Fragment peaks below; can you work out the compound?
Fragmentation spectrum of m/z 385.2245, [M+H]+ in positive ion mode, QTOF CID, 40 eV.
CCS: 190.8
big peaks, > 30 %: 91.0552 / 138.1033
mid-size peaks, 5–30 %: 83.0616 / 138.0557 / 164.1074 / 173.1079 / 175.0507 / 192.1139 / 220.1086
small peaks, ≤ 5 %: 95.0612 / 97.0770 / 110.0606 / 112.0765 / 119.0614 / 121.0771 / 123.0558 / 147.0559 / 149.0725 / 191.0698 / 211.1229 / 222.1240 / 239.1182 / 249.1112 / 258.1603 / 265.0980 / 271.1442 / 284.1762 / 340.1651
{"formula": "C21H28N4O3", "smiles": "CCN1C(=O)CC(C(=O)N(CCOC)Cc2ccccc2)C1c1nccn1C"}
